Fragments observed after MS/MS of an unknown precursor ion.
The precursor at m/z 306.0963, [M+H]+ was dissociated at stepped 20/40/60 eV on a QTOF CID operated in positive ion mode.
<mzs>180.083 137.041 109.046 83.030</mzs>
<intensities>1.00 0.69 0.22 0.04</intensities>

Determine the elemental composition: C16H16FNO2S. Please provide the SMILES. Cc1ccc(F)c(C(=O)NCCS(=O)c2ccccc2)c1.
